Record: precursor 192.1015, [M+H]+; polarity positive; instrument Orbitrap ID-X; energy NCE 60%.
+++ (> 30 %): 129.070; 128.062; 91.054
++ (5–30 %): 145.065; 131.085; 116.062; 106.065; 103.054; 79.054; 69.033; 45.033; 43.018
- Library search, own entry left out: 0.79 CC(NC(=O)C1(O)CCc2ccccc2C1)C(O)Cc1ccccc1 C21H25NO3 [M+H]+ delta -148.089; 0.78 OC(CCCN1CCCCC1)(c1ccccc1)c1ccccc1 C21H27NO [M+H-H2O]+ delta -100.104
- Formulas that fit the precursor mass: C11H13NO2 (-2.1 ppm), C6H14ClN5 (+2.4 ppm)
- Anyone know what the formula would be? C11H13NO2
- If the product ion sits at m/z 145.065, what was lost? CH5NO
- Are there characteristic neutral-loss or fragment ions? 91.054 = benzyl/tropylium
- Translate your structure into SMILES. O=C(O)C1CCNC1c1ccccc1
